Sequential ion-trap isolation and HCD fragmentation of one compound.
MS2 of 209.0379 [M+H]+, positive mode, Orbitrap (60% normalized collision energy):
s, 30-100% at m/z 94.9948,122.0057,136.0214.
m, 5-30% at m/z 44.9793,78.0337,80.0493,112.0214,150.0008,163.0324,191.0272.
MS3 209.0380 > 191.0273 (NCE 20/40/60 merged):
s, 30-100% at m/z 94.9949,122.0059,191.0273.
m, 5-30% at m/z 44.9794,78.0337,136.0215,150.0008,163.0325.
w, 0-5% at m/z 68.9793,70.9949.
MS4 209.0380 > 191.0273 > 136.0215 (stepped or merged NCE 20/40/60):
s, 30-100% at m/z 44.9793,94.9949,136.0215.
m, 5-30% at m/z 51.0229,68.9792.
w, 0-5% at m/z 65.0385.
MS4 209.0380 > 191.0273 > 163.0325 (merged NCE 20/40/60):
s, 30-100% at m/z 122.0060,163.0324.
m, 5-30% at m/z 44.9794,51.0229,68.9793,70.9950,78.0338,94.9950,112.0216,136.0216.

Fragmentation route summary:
C9H9N2O2S+ -(H2O)-> C9H7N2OS+ -(C2HNO)-> C7H6NS+
C9H9N2O2S+ -(H2O)-> C9H7N2OS+ -(CO)-> C8H7N2S+
{"formula": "C9H8N2O2S", "smiles": "Cc1nc(-c2c[nH]c(C(=O)O)c2)cs1"}
